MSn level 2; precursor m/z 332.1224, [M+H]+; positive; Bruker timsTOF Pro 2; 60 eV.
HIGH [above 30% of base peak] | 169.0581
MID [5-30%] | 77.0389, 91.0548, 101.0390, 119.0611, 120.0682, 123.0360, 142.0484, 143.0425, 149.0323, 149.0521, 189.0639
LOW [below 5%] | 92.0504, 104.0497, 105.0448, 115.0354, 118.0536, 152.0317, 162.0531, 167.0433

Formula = C14H16F3N3O3
Smiles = O=C(NC1(C(=O)OC)CC1)C1CCc2[nH]nc(C(F)(F)F)c2C1
